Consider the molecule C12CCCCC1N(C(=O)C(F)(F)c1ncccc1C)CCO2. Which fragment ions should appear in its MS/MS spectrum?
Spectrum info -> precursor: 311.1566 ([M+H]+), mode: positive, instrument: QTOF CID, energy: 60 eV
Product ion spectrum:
[65.0388, 3], [78.0340, 5], [79.0544, 2], [92.0497, 43], [95.0295, 4], [102.0343, 10], [104.0496, 3], [115.0357, 7], [119.0605, 3], [122.0403, 11], [124.0562, 2], [135.0481, 9], [142.0466, 100], [145.0762, 3], [146.0603, 3], [163.0679, 2], [173.0710, 4]
